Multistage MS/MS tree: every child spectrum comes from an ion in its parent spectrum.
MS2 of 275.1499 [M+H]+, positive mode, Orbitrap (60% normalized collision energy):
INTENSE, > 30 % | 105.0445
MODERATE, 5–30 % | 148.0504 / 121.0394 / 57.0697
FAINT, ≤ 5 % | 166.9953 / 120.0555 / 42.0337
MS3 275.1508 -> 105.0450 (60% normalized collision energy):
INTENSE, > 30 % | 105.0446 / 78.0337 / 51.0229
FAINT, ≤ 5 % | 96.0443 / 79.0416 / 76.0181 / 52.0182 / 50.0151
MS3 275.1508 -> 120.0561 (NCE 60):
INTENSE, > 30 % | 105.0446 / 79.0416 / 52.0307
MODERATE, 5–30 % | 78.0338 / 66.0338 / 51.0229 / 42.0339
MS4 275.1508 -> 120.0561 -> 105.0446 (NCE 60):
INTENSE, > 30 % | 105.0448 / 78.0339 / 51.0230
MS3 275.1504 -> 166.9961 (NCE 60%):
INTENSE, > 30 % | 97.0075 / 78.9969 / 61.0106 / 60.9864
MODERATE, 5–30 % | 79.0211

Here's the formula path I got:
C14H19N4O2+ -(C8H13NO2)-> C6H6N3+ -(HN)-> C6H5N2+
Formula: C14H18N4O2
Smiles: CC(NC(=O)C(C)(C)C)c1nc(-c2ccncc2)no1
